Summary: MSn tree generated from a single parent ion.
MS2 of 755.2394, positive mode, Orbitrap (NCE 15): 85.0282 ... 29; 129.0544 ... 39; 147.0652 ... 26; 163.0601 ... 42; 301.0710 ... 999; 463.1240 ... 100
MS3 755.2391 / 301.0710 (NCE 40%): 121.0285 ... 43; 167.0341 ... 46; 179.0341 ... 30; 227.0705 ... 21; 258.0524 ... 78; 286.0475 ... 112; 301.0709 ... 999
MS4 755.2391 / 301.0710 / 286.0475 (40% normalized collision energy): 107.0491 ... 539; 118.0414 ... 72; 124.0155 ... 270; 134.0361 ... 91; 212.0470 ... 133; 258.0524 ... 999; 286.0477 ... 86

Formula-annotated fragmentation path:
C34H43O19+, minus C18H30O13 gives C16H13O6+, minus CH3 gives C15H10O6+
- Ionized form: [M+H]+
- Top-ranked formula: C34H42O19
- NP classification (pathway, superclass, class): Shikimates and Phenylpropanoids > Flavonoids > Flavonols
- Enter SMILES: COc1cc(O)c2c(=O)c(OC3OC(COC4OC(C)C(O)C(OC5OC(C)C(O)C(O)C5O)C4O)C(O)C(O)C3O)c(-c3ccc(O)cc3)oc2c1
- Best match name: Catharticin
- Typical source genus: Rhamnus
